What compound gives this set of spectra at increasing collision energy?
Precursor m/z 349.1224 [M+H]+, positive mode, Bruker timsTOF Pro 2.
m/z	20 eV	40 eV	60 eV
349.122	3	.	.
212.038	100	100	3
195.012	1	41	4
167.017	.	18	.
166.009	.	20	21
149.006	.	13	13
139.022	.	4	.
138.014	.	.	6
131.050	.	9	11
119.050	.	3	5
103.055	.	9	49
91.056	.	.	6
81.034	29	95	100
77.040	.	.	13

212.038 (C9H10NO3S+) rules the low-energy spectrum, and 81.034 (C5H5O+) rules the high-energy one.
Q: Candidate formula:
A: C17H20N2O4S
Q: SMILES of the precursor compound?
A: Cc1cc(C)c(S(N)(=O)=O)cc1C(=O)N(Cc1ccco1)C1CC1
